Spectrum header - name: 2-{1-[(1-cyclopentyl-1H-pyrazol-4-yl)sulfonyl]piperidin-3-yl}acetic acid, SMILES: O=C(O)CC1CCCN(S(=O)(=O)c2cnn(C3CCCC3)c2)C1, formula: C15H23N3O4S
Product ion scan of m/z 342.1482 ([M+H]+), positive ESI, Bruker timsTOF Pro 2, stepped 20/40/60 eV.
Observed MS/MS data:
324.138[999] 130.992[985] 199.054[597] 126.092[391] 256.076[212] 342.149[184] 244.181[122] 83.024[90] 133.008[55] 114.997[42]
67.055[39]
